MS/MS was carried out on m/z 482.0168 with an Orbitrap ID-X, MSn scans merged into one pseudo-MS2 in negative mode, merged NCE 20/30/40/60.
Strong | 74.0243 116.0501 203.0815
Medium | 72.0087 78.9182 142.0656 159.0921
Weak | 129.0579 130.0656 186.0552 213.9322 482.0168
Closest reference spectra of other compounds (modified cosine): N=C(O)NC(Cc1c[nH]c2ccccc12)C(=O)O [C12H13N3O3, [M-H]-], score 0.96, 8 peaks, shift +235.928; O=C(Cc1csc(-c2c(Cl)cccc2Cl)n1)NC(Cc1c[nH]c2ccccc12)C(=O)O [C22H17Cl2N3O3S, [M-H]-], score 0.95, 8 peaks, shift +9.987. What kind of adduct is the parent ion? [M-H]-. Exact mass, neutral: 483.0252. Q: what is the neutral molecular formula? C22H18BrN3O3S. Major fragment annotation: 203.0815 C11H11N2O2-; 186.0552 C11H8NO2-; 159.0921 C10H11N2-; 116.0501 C8H6N-; 78.9182 Br-; 74.0243 C2H4NO2-; 72.0087 C2H2NO2-. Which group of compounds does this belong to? Organic acids and derivatives / Carboxylic acids and derivatives. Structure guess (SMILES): c1ccc(-c2nc(CC(=O)NC(Cc3c[nH]c4ccccc34)C(=O)O)cs2)cc1Br.
